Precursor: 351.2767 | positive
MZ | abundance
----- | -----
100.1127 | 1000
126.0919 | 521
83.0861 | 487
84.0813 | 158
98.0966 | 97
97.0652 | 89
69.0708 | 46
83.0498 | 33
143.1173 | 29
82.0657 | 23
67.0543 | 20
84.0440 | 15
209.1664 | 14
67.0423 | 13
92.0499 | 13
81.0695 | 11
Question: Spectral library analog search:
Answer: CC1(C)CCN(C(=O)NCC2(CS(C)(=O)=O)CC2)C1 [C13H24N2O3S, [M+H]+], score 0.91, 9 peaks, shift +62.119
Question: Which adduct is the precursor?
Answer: [M+H]+
Question: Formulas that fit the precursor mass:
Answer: C18H39ClN2O2 (-1.7 ppm), C19H34N4O2 (+3.6 ppm), C16H38N4O2S (-6.1 ppm), C18H38O6 (+7.4 ppm), C24H34N2 (-7.9 ppm); 11 CHNOPSFCl formulas within 10 ppm
Question: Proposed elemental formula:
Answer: C19H34N4O2
Question: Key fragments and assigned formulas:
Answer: 126.0919 C7H12NO+; 100.1127 C6H14N+; 98.0966 C6H12N+; 97.0652 C6H9O+; 84.0813 C5H10N+; 83.0861 C6H11+; 83.0498 C5H7O+; 69.0708 C5H9+
Question: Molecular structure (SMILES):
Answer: CC1CCN(C(=O)NCC(NC(=O)N2CCC(C)CC2)C2CC2)CC1
Question: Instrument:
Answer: Bruker timsTOF Pro 2
Question: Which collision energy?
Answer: 60 eV
Question: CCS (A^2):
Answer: 195.7
